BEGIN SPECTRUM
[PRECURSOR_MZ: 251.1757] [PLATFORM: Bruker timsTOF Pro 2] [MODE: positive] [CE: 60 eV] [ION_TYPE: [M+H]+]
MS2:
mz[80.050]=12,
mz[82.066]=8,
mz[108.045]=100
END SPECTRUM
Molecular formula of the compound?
C14H22N2O2
Candidate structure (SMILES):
CCC(NC(=O)c1cc[nH]c1C)C1CCOCC1
